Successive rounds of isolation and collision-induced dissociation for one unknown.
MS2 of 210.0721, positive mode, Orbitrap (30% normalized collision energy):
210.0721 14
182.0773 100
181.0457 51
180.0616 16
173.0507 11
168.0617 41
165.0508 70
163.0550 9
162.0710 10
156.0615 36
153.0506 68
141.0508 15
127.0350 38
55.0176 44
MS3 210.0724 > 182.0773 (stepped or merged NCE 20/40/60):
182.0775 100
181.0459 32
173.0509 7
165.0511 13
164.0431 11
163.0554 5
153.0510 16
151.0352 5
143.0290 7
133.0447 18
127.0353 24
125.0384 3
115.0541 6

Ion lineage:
C11H10F2NO+ -(CO)-> C10H10F2N+
- Adduct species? [M+H-H2O]+
- what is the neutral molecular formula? C11H11F2NO2
- What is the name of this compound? (3S,4R)-4-(2,4-DIFLUOROPHENYL)PYRROLIDINE-3-CARBOXYLIC ACID
- Canonical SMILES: C1NCC(C(=O)O)C1c1ccc(F)cc1F
